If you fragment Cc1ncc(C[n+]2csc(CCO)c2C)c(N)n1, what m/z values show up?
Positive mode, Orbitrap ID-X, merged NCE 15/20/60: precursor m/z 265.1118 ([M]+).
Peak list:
**Major** 81.045	122.071
**Moderate** 42.034	144.048
**Minor** 54.034	80.049	113.029	126.037
